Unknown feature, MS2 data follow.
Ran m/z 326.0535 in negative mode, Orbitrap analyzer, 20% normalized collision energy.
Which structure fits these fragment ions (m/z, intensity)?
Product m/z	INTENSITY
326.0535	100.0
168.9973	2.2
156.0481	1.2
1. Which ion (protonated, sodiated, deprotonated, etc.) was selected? [M-H]-
2. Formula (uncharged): C14H15ClFN3OS
3. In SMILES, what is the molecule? CC(C)(C)C(=O)c1sc(Nc2ccc(F)c(Cl)c2)nc1N
4. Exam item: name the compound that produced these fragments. 1-[4-amino-2-(3-chloro-4-fluoroanilino)-1,3-thiazol-5-yl]-2,2-dimethyl-1-propanone
